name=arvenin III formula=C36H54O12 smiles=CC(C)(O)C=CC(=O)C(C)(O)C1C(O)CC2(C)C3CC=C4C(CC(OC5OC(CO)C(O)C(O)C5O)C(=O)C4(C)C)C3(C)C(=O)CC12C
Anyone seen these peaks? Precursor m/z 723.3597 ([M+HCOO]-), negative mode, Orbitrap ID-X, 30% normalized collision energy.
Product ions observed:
+++, > 30 % | 413.232 [C25H33O5-] 161.045 [C6H9O5-] 119.035 [C4H7O4-] 113.024 [C5H5O3-] 101.024 [C4H5O3-] 89.024 [C3H5O3-] 87.008 [C3H3O3-] 71.013 [C3H3O2-] 59.013 [C2H3O2-]
++, 5–30 % | 505.243 [C27H37O9-] 343.189 [C21H27O4-] 191.107 [C12H15O2-] 179.055 [C6H11O6-] 165.092 [C10H13O2-] 159.030 [C6H7O5-] 153.092 [C9H13O2-] 129.019 [C5H5O4-] 111.008 [C5H3O3-] 99.009 [C4H3O3-] 73.029 [C3H5O2-]
